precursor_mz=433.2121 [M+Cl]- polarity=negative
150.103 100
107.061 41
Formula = C21H30N6O2
Smiles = Cc1cc(N2CCN(C(=O)c3n[nH]c4c3CC(C)OC4C)CC2)nc(C(C)C)n1
Instrument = Orbitrap ID-X
Collision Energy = NCE 60%
